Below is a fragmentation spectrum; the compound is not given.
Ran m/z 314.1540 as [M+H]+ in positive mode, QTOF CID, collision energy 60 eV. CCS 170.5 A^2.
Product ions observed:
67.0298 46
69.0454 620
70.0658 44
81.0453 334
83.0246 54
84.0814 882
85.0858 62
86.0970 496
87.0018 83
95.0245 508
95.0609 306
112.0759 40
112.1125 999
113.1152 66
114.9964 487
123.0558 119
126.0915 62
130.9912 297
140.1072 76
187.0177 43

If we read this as [M+H]+, the neutral should be 314.1540 - 1.0073 = 313.1467 Da.
Formula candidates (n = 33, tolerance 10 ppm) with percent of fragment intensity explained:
C12H17F2N7O +1.5 ppm, 53%
C14H23N3O3S +2.3 ppm, 67%
C8H24N7O2PS +5.6 ppm, 64%
C11H19N7O4 -10.0 ppm, 52%
Taking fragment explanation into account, C14H23N3O3S ranks highest (+2.3 ppm; RDBE 5).
Interpretation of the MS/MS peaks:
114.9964 C3H3N2OS+, loss of C11H21NO2
112.1125 C7H14N+, loss of C7H10N2O3S
86.0970 C5H12N+, loss of C9H12N2O3S
84.0814 C5H10N+, loss of C9H14N2O3S; tetrahydropyridinium (piperidine type)
69.0454 C3H5N2+, loss of C11H19NO3S
Fragmentation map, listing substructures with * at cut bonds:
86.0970 *N1CCCCC1
84.0814 *N1CCCCC1
69.0454 *c1nccn1*
Annotation: CC(C)n1ccnc1S(=O)(=O)C(C)C(=O)N1CCCCC1, C14H23N3O3S
